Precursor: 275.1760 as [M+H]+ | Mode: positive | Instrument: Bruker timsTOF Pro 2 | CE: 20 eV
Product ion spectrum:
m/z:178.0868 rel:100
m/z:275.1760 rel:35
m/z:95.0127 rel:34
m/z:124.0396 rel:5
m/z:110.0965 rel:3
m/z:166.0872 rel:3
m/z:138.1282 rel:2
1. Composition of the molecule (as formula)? C16H22N2O2
2. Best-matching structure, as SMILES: C#CC(CCC)NC1CCN(C(=O)c2ccoc2)CC1
